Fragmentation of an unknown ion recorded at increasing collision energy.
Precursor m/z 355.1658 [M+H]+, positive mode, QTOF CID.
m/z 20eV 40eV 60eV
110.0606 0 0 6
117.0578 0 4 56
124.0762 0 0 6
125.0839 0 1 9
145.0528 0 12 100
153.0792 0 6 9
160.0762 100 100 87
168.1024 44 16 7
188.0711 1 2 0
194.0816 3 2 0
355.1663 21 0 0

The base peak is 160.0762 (C10H10NO+) when the collision energy is low and 145.0528 (C9H7NO+) when it is high.
Formula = C20H22N2O4
Smiles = COc1cc(OC)cc(N(C)C(=O)Cc2c[nH]c3ccc(OC)cc23)c1
